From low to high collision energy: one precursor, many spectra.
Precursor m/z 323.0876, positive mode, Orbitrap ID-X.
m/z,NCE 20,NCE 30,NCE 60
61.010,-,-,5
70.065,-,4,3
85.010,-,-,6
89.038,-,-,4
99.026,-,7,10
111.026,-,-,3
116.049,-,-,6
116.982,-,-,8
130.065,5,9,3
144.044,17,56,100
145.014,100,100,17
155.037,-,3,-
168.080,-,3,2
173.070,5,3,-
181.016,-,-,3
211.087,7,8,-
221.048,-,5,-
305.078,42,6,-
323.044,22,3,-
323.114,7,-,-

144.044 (C9H6NO+) becomes the base peak at high energy, while 145.014 (C6H9S2+) holds that role at low energy.
What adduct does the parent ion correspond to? [M+H]+. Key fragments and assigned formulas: 305.078 C15H17N2OS2+, 145.014 C6H9S2+, 144.044 C9H6NO+. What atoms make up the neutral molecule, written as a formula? C15H18N2O2S2. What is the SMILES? O=C(NCC1(O)CSCCSC1)c1cc2ccccc2[nH]1. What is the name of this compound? N-[(6-hydroxy-1,4-dithiepan-6-yl)methyl]-1H-indole-2-carboxamide.
